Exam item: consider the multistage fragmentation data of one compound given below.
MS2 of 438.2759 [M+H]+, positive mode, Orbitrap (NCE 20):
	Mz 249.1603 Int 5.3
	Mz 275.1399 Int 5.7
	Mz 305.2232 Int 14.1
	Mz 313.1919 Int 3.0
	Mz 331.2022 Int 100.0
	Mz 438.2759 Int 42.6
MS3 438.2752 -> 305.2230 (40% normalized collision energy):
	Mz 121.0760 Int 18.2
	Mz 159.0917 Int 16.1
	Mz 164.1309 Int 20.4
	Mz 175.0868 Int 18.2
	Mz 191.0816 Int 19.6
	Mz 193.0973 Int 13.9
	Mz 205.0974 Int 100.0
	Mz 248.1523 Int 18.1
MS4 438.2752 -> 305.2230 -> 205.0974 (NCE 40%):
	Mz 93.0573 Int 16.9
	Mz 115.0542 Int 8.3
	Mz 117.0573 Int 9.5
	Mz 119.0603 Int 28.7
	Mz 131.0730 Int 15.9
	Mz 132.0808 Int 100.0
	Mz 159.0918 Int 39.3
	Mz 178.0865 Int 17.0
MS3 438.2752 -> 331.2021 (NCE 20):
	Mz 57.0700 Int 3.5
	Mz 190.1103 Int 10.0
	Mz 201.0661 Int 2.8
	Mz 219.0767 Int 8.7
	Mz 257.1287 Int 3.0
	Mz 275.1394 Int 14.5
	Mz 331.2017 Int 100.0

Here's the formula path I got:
C26H36N3O3+ -(C8H7NO)-> C18H29N2O2+
C26H36N3O3+ -(C7H9N)-> C19H27N2O3+
1. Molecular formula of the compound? C26H35N3O3
2. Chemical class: Benzenoids > Benzene and substituted derivatives > N-phenylureas
3. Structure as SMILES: Cc1ccc(NC(=O)Nc2cc(C3CC3C(=O)O)ccc2N(CC(C)C)CC(C)C)cc1
4. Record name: IDO-IN-4
